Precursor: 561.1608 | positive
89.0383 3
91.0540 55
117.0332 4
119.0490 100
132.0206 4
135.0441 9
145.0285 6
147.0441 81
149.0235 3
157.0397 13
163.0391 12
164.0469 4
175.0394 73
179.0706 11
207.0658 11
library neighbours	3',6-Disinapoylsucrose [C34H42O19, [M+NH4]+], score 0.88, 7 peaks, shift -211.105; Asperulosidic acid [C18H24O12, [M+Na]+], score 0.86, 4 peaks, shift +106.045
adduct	[M+H]+
neutral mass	560.1530
candidate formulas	C27H28O13 (+1.0 ppm), C21H26F6N4O5S (+1.3 ppm), C22H33F4N2O4PS2 (-3.6 ppm); 355 CHNOPSFCl formulas within 5 ppm
formula	C27H28O13
fragments	175.0394 C10H7O3+; 163.0391 C9H7O3+; 147.0441 C9H7O2+; 119.0490 C8H7O+; 91.0540 C7H7+
class	Organooxygen compounds / Alcohols and polyols
np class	Shikimates and Phenylpropanoids > Phenylpropanoids (C6-C3)
smiles	c1(OC)cc(C=CC(=O)OC2C(O)CC(O)(C(=O)O)CC2OC(=O)C=Cc2ccc(O)c(O)c2)cc(OC)c1O
name	5-O-caffeoyl-4-O-sinapoylquinic acid
main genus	Gardenia
instrument	Orbitrap ID-X
collision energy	60% (normalized)
